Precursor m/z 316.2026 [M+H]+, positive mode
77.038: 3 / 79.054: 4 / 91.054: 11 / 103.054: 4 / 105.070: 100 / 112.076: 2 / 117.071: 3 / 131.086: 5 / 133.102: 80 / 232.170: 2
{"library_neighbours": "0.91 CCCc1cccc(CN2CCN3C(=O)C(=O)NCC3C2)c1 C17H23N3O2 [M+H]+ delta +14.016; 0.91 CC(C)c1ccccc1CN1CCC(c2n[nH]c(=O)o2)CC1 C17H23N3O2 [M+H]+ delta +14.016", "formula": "C18H25N3O2", "rdbe": "8", "name": "(2R,6R)-4-[2-(4-ethylphenyl)ethyl]-2-methyl-6-(5-methyl-1,3,4-oxadiazol-2-yl)morpholine", "smiles": "CCc1ccc(CCN2CC(C)OC(c3nnc(C)o3)C2)cc1", "instrument": "Bruker timsTOF Pro 2", "collision_energy": "40 eV", "ccs": "181.1"}
